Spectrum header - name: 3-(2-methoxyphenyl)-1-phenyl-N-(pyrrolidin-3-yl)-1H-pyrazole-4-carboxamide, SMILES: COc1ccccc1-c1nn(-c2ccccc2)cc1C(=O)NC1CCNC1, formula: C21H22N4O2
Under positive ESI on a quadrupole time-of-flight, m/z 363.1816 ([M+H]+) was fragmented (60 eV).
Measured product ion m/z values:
77.0389 5
104.0498 5
130.0658 8
146.0609 6
178.0711 4
179.0735 6
190.0667 6
205.0742 14
206.0689 19
217.0771 9
233.0734 8
234.0753 13
236.0593 10
245.0718 6
261.0672 74
262.0742 100
CCS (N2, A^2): 194.5
